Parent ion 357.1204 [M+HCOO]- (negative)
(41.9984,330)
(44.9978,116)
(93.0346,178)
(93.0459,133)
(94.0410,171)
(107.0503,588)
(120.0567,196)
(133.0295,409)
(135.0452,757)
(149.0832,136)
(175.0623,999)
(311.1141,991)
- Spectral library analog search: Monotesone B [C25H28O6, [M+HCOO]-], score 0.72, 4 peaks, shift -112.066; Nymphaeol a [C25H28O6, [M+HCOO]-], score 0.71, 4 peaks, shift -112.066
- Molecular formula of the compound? C16H16N4O3
- MS2 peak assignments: 311.1141 C16H15N4O3-; 175.0623 C8H7N4O-; 135.0452 C8H7O2-
- Determine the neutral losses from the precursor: CH2O2 (formic acid from the adduct) to 311.1141
- Any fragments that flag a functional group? 41.9984 = cyanate
- Structure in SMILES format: O1COc2cc(CC(=O)N3CC(Nc4ccncn4)C3)ccc21
- So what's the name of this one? 2-(2H-1,3-benzodioxol-5-yl)-1-{3-[(pyrimidin-4-yl)amino]azetidin-1-yl}ethan-1-one
- Instrument: Orbitrap ID-X, MSn scans merged into one pseudo-MS2
- Energy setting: merged NCE 15/20/40/60
